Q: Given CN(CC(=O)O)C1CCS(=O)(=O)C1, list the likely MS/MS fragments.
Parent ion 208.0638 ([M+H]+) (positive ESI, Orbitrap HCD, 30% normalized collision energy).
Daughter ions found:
162.058:999[C6H12NO2S+] 55.054:66[C4H7+] 44.049:57[C2H6N+] 208.064:45[C7H14NO4S+] 128.070:45[C6H10NO2+]
